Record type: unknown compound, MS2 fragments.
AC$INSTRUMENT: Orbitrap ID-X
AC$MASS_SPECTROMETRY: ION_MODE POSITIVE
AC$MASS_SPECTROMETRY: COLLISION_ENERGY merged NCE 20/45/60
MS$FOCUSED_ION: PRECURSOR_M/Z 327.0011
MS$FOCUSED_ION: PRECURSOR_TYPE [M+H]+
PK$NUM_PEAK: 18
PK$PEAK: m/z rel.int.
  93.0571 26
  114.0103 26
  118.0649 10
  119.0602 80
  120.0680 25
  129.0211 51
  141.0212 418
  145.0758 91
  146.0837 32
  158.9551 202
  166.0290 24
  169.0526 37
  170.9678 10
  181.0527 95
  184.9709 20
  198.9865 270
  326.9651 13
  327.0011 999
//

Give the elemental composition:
C12H12BrClN4
Anyone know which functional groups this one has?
pyridine; pyrazole; aryl chloride; aryl bromide
Propose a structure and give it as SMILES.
Clc1cnccc1N1CC(Cn2cc(Br)cn2)C1
